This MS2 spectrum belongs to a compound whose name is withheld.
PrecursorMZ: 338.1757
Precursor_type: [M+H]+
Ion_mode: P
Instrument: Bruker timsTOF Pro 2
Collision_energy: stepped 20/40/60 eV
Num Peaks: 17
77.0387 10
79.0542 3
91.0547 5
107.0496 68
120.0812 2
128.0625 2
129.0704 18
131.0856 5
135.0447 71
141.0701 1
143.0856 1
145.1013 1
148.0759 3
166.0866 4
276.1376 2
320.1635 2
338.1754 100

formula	C21H23NO3
groups	carboxylic acid; amide; benzene ring
smiles	CN(Cc1ccc(C(=O)O)cc1)C(=O)CC1CCc2ccccc2C1
name	4-{[N-methyl-2-(1,2,3,4-tetrahydronaphthalen-2-yl)acetamido]methyl}benzoic acid
